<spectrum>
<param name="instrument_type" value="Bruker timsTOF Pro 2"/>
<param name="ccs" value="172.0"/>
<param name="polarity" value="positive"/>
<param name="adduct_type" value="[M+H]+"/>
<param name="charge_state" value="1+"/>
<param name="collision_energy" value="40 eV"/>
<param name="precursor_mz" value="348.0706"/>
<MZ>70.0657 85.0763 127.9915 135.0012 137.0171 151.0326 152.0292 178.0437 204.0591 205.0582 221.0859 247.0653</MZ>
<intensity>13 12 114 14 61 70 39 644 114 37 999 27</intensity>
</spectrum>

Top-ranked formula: C13H13N7OS2. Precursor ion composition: C13H14N7OS2+. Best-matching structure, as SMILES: N(C(=O)N1CCN(c2ncnc3sccc23)CC1)c1cnsn1.
